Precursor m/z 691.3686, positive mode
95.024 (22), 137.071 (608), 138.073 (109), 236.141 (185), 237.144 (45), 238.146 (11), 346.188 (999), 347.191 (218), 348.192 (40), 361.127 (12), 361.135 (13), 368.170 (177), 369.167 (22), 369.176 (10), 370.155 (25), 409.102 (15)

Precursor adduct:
[2M+H]+
Proposed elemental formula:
C17H23N5O3
Elucidated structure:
CC1OCCN(C(=O)c2cn(C(C)C)cn2)C1c1nc(C2CC2)no1
Assigned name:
(2R,3S)-3-(3-cyclopropyl-1,2,4-oxadiazol-5-yl)-2-methyl-4-[1-(propan-2-yl)-1H-imidazole-4-carbonyl]morpholine
MS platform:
Bruker timsTOF Pro 2
Which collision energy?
stepped 20/40/60 eV
Collision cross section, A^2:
260.5
